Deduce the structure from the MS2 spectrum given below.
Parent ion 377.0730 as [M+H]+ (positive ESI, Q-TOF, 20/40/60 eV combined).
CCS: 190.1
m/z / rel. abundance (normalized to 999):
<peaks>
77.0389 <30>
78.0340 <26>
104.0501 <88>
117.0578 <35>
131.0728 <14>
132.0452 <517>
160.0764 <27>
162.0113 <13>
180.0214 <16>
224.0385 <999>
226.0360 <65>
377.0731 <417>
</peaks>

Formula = C18H17ClN2O3S
Smiles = O=C(c1ccc(N2CCCS2(=O)=O)cc1)N1CCc2c(Cl)cccc21
